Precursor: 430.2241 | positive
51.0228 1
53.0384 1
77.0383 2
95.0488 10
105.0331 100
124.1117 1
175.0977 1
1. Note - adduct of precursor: [M+H]+
2. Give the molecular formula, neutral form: C25H27N5O2
3. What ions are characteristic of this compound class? 105.0331 = benzoyl, 77.0383 = phenyl
4. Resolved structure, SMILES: Cn1cnnc1-c1cccc(NC(=O)C2CC3CCCCC3N2C(=O)c2ccccc2)c1
5. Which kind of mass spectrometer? Orbitrap ID-X
6. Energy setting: 60% (normalized)
